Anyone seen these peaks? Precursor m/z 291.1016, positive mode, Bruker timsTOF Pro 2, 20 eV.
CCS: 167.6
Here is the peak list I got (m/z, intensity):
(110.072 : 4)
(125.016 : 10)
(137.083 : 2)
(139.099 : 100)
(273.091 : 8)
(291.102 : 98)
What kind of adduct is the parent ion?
[M+H]+
If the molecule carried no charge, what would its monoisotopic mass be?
290.0934
Ion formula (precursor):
C14H16ClN4O+
Fragment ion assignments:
273.091 C14H14ClN4+, 139.099 C6H11N4+, 125.016 C7H6Cl+, 110.072 C5H8N3+
Note: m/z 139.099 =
C6H11N4+
Name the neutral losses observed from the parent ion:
H2O (water) to 273.091
What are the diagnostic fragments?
125.016 = chlorobenzyl
Which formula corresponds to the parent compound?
C14H15ClN4O
What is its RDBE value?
9
List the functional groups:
amide; benzene ring; pyrrolidine; aryl chloride
Enter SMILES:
c1cc(CC(=O)N2CCC(c3nnc[nH]3)C2)ccc1Cl
